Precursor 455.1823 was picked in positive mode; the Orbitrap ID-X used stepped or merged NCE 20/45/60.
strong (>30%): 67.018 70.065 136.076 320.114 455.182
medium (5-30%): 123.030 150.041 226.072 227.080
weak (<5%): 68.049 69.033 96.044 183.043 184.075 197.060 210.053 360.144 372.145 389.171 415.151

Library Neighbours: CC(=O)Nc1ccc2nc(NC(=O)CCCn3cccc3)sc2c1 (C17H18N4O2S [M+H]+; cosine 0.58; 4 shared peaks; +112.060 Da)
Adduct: [M+H]+
Formula: C25H22N6O3
Precursor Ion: C25H23N6O3+
Fragments: 320.114 C17H14N5O2+, 136.076 C8H10NO+, 67.018 C4H3O+
Name: Tirabrutinib
Smiles: CC#CC(=O)N1CCC(n2c(=O)n(-c3ccc(Oc4ccccc4)cc3)c3c(N)ncnc32)C1
